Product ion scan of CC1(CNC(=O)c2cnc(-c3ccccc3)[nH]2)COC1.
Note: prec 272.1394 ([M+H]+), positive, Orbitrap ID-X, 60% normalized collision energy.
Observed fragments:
'43.018','2' <C2H3O+>; '89.038','3'; '116.049','45'; '128.049','2' <C9H6N+>; '143.060','23' <C9H7N2+>; '170.071','14' <C10H8N3+>; '171.055','18' <C10H7N2O+>; '189.066','100'
